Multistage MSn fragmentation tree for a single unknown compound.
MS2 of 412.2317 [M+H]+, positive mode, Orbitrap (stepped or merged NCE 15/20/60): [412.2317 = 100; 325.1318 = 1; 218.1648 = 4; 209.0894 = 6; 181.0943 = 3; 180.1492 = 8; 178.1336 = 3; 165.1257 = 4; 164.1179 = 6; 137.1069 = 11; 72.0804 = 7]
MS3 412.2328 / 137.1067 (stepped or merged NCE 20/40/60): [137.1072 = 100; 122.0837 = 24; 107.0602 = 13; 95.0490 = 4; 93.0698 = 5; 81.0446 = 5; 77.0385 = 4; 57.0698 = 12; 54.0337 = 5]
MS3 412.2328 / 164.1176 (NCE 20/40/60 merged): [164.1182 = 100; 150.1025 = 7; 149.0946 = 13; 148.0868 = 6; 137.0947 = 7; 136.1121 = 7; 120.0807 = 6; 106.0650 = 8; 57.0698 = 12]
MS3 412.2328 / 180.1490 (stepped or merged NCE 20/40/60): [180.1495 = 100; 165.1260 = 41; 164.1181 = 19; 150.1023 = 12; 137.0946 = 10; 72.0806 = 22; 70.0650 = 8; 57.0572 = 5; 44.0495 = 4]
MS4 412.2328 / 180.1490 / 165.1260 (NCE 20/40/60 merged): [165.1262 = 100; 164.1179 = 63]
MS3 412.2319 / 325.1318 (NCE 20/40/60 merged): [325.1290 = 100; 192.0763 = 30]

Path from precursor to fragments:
C20H29F3N5O+, minus C12H16F3N3O gives C8H13N2+
C20H29F3N5O+, minus C11H15F3N2O gives C9H14N3+
C20H29F3N5O+, minus C10H11F3N2O gives C10H18N3+, minus CH3 gives C9H15N3+
1. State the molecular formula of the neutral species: C20H28F3N5O
2. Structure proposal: CC(C)(C)c1ccc(N2CC3CN(C4CCN(CC(F)(F)F)C4=O)CC3C2)nn1
